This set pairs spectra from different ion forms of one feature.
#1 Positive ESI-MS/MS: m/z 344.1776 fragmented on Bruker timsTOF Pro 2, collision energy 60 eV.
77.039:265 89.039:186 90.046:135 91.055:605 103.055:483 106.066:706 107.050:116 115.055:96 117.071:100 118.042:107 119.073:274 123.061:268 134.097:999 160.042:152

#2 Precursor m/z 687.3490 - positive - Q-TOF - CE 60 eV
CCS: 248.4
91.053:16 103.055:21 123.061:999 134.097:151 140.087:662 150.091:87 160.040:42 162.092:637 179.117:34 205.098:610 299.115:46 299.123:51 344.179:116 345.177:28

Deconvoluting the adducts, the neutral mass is 343.1703 from 344.1776 as [M+H]+; 343.1709 from 687.3490 as [2M+H]+.
- Identify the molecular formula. C19H22FN3O2
- Annotate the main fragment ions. from the [2M+H]+ precursor, 179.117 C10H15N2O+; 150.091 C9H12NO+; 140.087 C8H11FN+; 123.061 C8H8F+
- Elucidated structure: N(Cc1ccc(C(=O)NCC)cc1)C(=O)NCCc1cccc(F)c1
